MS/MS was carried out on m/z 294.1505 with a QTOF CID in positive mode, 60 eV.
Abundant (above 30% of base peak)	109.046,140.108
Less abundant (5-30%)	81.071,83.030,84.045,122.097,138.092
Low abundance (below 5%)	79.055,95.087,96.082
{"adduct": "[M+H]+", "candidate_formulas": "C16H20FNO3 (+1.7 ppm), C13H21F2NO4 (-2.2 ppm), C12H19N7S (+3.3 ppm), C16H23NO2S (-5.9 ppm), C9H17F2N7O2 (+7.0 ppm); 18 CHNOPSFCl formulas within 10 ppm", "formula": "C16H20FNO3", "fragments": "140.108 C8H14NO+; 138.092 C8H12NO+; 109.046 C7H6F+", "groups": "carboxylic acid; amide; benzene ring; piperidine; aryl fluoride", "smiles": "O=C(O)CCC1CCCCN1C(=O)Cc1ccc(F)cc1"}
